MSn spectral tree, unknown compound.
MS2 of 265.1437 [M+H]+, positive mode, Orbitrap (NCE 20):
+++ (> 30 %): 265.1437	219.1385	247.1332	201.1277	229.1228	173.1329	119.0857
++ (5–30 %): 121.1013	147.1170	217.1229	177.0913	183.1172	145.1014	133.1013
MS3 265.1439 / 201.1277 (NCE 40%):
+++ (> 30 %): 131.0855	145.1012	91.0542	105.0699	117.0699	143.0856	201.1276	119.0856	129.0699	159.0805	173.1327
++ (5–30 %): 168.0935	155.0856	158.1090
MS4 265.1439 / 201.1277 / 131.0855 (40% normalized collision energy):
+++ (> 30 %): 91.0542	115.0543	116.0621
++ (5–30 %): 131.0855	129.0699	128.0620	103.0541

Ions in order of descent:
C15H21O4+, minus CH4O3 gives C14H17O+, minus C4H6O gives C10H11+
Neutral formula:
C15H20O4
Which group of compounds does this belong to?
Prenol lipids / Terpene lactones
NP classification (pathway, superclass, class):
Terpenoids > Sesquiterpenoids > Secogermacrane sesquiterpenoids
Deduced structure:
CC(=CCC1COC(=O)C1=C)CC1CC(C)C(=O)O1
What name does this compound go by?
(4R)-3-methylidene-4-[(E)-3-methyl-4-(4-methyl-5-oxooxolan-2-yl)but-2-enyl]oxolan-2-one
Which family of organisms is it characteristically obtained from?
Asteraceae
